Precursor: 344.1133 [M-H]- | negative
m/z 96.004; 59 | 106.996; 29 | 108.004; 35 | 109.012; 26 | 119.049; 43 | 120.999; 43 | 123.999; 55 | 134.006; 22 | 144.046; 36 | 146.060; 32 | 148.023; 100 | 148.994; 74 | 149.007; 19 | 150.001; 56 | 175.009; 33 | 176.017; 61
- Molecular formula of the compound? C19H20FNO2S
- The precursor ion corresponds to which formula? C19H19FNO2S-
- Neutral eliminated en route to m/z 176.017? C10H13FO
- Name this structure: 2-(ethanesulfinyl)-N-[(1r,3r)-3-(4-fluorophenyl)cyclobutyl]benzamide
- Enter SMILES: CCS(=O)c1ccccc1C(=O)NC1CC(c2ccc(F)cc2)C1
- MS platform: Bruker timsTOF Pro 2
- CE: 60 eV
- CCS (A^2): 186.2
